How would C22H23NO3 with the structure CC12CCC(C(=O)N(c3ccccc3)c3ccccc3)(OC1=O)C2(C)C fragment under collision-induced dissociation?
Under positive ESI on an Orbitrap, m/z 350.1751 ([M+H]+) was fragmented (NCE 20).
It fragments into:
strong (>30%): 196.076 [C13H10NO+] 304.170 [C21H22NO+]
medium (5-30%): 350.175 [C22H24NO3+] 119.085 [C9H11+] 332.165 [C22H22NO2+] 109.101 [C8H13+]
weak (<5%): 170.096 [C12H12N+] 168.081 [C12H10N+] 222.091 [C15H12NO+] 153.091 [C9H13O2+] 97.101 [C7H13+]
